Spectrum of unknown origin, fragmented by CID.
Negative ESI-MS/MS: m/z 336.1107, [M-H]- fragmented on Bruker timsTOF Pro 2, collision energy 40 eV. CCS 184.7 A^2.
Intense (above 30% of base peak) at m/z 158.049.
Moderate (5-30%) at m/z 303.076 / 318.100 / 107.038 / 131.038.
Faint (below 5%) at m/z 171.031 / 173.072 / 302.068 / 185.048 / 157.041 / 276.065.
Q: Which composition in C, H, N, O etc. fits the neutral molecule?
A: C17H15N5O3
Q: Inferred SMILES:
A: COc1ccc(-n2ccc(C(=O)Nc3cnccc3C(N)=O)n2)cc1
